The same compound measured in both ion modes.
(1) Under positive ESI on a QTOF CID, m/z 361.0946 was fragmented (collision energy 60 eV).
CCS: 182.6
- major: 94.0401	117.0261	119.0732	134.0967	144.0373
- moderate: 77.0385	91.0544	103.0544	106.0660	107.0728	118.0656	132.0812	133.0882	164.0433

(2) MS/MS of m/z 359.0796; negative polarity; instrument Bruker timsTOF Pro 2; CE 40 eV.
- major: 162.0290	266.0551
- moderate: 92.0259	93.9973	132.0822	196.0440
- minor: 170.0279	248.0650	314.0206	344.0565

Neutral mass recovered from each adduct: 360.0873 from 361.0946 as [M+H]+, 360.0869 from 359.0796 as [M-H]-.
Determine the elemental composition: C14H15F3N4O2S
Give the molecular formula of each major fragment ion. from the [M-H]- precursor, 344.0565 C13H11F3N4O2S-, 196.0440 C9H10NO2S-, 162.0290 C5H3F3N3-, 93.9973 CH4NO2S-, 92.0259 C4H2N3-
Proposed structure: CNS(=O)(=O)c1ccc(C(C)Nc2nccc(C(F)(F)F)n2)cc1
What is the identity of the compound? N-methyl-4-(1-{[4-(trifluoromethyl)pyrimidin-2-yl]amino}ethyl)benzene-1-sulfonamide
